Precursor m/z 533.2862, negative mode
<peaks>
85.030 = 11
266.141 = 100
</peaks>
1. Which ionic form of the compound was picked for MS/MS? [2M-H]-
2. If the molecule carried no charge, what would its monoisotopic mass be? 267.1471
3. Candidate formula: C14H21NO4
4. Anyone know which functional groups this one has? carboxylic acid; amide; morpholine
5. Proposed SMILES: O=C(O)C1CC1C(=O)N1CCOC2(CCCCC2)C1
6. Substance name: 2-{1-oxa-4-azaspiro[5.5]undecane-4-carbonyl}cyclopropane-1-carboxylic acid
7. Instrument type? Bruker timsTOF Pro 2
8. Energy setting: stepped 20/40/60 eV
9. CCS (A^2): 225.5
